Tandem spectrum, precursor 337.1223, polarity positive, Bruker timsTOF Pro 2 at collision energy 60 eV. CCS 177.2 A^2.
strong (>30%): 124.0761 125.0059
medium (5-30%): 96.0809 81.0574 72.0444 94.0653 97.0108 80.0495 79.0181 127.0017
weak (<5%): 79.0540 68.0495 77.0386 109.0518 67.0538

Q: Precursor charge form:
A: [M+H]+
Q: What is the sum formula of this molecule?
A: C16H20N2O4S
Q: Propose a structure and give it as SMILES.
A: CN(C)S(=O)(=O)c1ccc(CN2CCOc3ccccc3C2)o1
